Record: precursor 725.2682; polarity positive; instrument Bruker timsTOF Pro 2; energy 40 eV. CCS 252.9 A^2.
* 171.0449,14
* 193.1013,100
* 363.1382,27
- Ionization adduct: [2M+H]+
- Monoisotopic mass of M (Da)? 362.1300
- Composition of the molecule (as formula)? C18H22N2O4S
- Which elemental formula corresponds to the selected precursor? C36H45N4O8S2+
- Annotate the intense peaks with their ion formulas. 171.0449 C11H7O2+
- RDBE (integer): 9
- Annotation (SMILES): CS(=O)(=O)NCC1CCCCN1C(=O)c1cc2ccccc2cc1O
- Which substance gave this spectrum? N-{[1-(3-hydroxynaphthalene-2-carbonyl)piperidin-2-yl]methyl}methanesulfonamide
